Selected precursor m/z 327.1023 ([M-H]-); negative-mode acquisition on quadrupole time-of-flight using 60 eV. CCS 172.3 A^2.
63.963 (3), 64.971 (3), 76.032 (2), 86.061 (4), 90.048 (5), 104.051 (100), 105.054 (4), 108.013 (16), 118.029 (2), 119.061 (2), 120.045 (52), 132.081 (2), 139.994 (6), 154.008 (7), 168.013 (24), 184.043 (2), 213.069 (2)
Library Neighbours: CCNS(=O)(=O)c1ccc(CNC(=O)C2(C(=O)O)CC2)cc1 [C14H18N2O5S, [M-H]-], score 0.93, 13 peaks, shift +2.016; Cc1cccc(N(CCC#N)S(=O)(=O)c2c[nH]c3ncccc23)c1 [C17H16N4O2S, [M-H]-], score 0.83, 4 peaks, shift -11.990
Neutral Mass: 328.1093
Candidate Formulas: C14H20N2O5S (+0.9 ppm), C22H16O3 (-1.1 ppm), C13H25ClO5S (-4.7 ppm), C14H20F4O2S (-7.4 ppm), C18H20N2S2 (+8.5 ppm); 68 CHNOPSFCl formulas within 10 ppm
Formula: C14H20N2O5S
Fragments: 168.013 C7H6NO2S-, 154.008 C7H6O2S-, 139.994 C6H4O2S-, 108.013 C2H6NO2S-, 104.051 C7H6N-, 90.048 C7H6-, 86.061 C4H8NO-, 63.963 O2S-
Smiles: CCNS(=O)(=O)c1ccc(CNC(=O)C(C)(C)C(=O)O)cc1
